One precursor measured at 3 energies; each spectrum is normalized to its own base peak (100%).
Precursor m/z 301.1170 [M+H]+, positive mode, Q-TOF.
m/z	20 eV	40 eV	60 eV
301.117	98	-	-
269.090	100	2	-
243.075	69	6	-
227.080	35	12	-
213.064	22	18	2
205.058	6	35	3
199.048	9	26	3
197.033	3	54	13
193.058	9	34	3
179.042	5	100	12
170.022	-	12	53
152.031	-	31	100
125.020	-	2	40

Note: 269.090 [C13H12F3N2O+] is the top peak at low CE, replaced by 152.031 [C8H4F2N+] once the energy is high.
What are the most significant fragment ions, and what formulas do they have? 269.090 C13H12F3N2O+, 243.075 C11H10F3N2O+, 227.080 C11H10F3N2+, 213.064 C10H8F3N2+, 199.048 C9H6F3N2+, 197.033 C9H4F3N2+, 179.042 C9H5F2N2+, 170.022 C8H3F3N+
What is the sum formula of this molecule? C14H15F3N2O2
Which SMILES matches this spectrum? COCC1CN(c2cc(C#N)ccc2C(F)(F)F)CCO1
